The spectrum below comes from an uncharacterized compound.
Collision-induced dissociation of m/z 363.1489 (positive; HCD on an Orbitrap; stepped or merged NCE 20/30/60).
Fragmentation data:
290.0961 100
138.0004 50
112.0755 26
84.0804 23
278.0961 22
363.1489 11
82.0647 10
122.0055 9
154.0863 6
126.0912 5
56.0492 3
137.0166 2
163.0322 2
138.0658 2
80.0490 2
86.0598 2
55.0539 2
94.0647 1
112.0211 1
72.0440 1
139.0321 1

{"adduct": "[M+H]+", "fragments": "290.0961 C14H16N3O2S+, 278.0961 C13H16N3O2S+, 138.0004 C6H4NOS+, 112.0755 C6H10NO+, 84.0804 C5H10N+", "formula": "C17H22N4O3S", "smiles": "n1c(-c2ccc(CNC(=O)CC)s2)noc1C1CCN(C(C)=O)CC1", "name": "N-({5-[5-(1-ACETYLPIPERIDIN-4-YL)-1,2,4-OXADIAZOL-3-YL]THIOPHEN-2-YL}METHYL)PROPANAMIDE"}
